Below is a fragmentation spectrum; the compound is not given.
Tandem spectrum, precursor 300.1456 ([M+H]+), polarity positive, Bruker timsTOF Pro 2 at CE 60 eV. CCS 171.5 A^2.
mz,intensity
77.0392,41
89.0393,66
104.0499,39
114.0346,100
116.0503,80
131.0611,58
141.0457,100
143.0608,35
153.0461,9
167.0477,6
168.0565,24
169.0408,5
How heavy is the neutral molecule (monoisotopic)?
299.1382
Determine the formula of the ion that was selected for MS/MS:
C15H18N5O2+
Dominant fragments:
77.0392 C6H5+
Peak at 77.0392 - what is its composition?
C6H5+
Which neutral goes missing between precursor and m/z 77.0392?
C9H13N5O2
Informative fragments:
77.0392 = phenyl
Provide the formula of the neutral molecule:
C15H17N5O2
What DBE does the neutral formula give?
10
Functional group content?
alcohol, benzene ring, pyrimidine
Structure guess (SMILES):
CC(C)C(O)Cn1cnc2c(nnn2-c2ccccc2)c1=O
